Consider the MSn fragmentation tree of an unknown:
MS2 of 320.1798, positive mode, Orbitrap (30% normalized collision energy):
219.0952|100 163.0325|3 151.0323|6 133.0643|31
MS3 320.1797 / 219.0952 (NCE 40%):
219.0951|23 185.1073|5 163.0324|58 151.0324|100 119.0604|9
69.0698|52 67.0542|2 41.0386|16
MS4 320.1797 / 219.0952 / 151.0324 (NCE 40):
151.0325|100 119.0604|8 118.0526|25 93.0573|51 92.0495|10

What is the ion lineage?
C17H26N3OS+, minus C5H11NO gives C12H15N2S+, minus C5H8 gives C7H7N2S+
adduct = [M+H]+
formula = C17H25N3OS
smiles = CCCCC(=O)NC(=S)Nc1ccccc1N1CCCCC1
name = N-pentanoyl-N'-[2-(1-piperidinyl)phenyl]thiourea
